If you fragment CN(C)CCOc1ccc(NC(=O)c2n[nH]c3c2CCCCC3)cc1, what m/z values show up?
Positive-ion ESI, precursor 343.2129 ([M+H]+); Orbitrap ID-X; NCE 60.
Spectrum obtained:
strong (>30%): 72.081 163.087 181.097
medium (5-30%): 44.049 45.057 58.065 70.065 108.081 135.092
weak (<5%): 42.034 57.057 136.076
